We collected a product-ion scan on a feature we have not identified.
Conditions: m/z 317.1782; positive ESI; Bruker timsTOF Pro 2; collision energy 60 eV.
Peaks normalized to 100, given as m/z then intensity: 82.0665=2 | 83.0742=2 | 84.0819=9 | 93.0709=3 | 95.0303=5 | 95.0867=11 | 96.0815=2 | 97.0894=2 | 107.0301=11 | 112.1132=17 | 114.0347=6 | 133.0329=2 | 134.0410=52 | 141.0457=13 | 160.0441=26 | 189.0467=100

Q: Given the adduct [M+H]+, what is the neutral mass? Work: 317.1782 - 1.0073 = 316.1709 Da.
Neutral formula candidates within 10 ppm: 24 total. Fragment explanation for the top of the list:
C17H21FN4O +3.1 ppm, 100%
C10H18F2N10 +8.0 ppm, 93%
C12H24N6O2S +8.8 ppm, 87%
Top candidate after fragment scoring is C17H21FN4O at +3.1 ppm with RDBE 9.
Interpretation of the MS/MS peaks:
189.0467 C10H6FN2O+, loss of C7H16N2
160.0441 C9H5FN2+, loss of C8H17N2O
112.1132 C7H14N+, loss of C10H8FN3O
95.0867 C7H11+, loss of C10H11FN4O
84.0819 C5H10N+, loss of C12H12FN3O; tetrahydropyridinium (piperidine type)
Here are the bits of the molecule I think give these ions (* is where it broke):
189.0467 *C(=O)c1ccn(-c2cccc(F)c2)n1
160.0441 *c1ccn(-c2cccc(F)c2)n1
On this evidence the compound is 1-{1-[1-(3-fluorophenyl)-1H-pyrazole-3-carbonyl]piperidin-2-yl}ethan-1-amine (C17H21FN4O), SMILES CC(N)C1CCCCN1C(=O)c1ccn(-c2cccc(F)c2)n1.
